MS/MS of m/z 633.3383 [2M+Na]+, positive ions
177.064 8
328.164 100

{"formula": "C16H23N3O3", "groups": "lactam; methoxy; urea; benzene ring", "smiles": "COc1ccccc1CN(C)C(=O)NC1CCCCNC1=O", "instrument": "Bruker timsTOF Pro 2", "collision_energy": "40 eV", "ccs": "247.0"}
